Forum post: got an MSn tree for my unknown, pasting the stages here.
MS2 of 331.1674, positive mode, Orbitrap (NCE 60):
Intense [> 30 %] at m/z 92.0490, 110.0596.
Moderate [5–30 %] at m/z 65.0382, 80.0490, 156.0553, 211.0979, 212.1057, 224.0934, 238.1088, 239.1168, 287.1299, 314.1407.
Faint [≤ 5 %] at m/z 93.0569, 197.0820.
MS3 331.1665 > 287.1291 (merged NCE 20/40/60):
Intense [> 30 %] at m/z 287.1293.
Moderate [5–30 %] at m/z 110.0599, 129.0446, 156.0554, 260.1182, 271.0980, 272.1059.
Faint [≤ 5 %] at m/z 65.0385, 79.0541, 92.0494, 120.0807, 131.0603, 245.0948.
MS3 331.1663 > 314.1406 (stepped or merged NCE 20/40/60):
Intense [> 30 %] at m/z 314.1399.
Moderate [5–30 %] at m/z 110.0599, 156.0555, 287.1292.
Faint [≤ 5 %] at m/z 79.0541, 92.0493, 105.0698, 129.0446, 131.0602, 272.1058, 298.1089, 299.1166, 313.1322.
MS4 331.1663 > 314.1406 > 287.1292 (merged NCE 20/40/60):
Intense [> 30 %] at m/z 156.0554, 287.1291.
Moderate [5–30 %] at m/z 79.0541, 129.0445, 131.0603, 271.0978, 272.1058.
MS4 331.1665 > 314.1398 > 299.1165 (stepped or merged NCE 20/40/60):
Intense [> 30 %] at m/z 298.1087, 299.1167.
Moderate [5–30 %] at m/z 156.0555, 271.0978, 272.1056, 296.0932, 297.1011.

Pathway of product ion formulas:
C19H19N6+ -(CH4N2)-> C18H15N4+
C19H19N6+ -(H3N)-> C19H16N5+ -(CHN)-> C18H15N4+
C19H19N6+ -(H3N)-> C19H16N5+ -(CH3)-> C18H13N5+
Note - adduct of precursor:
[M+H]+
What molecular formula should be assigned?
C19H18N6
Translate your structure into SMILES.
Cc1ccc(-n2ncc3c(NCc4ccccn4)ncnc32)cc1C
